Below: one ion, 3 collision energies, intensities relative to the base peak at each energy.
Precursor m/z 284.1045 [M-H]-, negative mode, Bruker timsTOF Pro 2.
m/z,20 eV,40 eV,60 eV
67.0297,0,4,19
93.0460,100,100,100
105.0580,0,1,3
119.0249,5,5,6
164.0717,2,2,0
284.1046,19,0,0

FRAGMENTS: 93.0460 C5H5N2-
FORMULA: C15H15N3O3
SMILES: COC(=O)c1ccc(C)c(NC(=O)Cc2cncnc2)c1
